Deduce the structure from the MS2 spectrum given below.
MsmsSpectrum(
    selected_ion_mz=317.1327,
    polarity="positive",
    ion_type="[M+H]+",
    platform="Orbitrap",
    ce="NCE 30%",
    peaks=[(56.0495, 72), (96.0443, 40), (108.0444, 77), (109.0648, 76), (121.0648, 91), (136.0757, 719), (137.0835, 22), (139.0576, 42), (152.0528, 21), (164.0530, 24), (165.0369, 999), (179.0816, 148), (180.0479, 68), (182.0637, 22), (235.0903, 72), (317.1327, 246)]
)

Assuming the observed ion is [M+H]+, M is 317.1327 - 1.0073 = 316.1254 Da.
Accurate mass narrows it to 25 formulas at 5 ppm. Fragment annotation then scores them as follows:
C14H21FN2O3S -0.8 ppm, 100%
C8H22FN6O2PS +2.4 ppm, 64%
C15H25O3PS -2.5 ppm, 48%
C17H20N2O2S +2.8 ppm, 100%
Parsimony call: C17H20N2O2S (+2.8 ppm, RDBE 9) beats C14H21FN2O3S, which covers the fragments equally but needs more heteroatom kinds.
Identify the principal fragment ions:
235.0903 C12H15N2OS+, loss of C5H6O
180.0479 C9H10NOS+, loss of C8H11NO
179.0816 C9H11N2O2+, loss of C8H10S
165.0369 C9H9OS+, loss of C8H12N2O
139.0576 C8H11S+, loss of C9H10N2O2
136.0757 C8H10NO+, loss of C9H11NOS
121.0648 C8H9O+, loss of C9H12N2OS
108.0444 C6H6NO+, loss of C11H15NOS
56.0495 C3H6N+, loss of C14H15NO2S
Note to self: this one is CCC(=NNC(=O)c1csc2c1CCCC2)c1ccc(C)o1, C17H20N2O2S.
